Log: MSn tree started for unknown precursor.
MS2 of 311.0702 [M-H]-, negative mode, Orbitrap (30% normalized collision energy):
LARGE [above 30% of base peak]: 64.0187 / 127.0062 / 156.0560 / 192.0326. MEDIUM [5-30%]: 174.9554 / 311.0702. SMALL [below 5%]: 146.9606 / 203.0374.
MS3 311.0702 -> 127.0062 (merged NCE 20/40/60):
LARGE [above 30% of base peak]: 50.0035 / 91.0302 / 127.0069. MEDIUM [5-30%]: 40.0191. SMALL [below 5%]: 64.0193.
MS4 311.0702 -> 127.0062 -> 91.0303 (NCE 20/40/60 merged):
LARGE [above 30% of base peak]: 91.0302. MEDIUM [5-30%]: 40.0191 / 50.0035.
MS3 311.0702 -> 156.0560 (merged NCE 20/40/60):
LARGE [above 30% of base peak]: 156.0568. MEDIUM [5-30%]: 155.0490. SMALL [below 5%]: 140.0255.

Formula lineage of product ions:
C16H12ClN4O- -(C7H6ClNO)-> C9H6N3-
{"formula": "C16H13ClN4O", "smiles": "Cc1c(C(=O)Nc2ccccc2)cnn1-c1cccnc1Cl"}
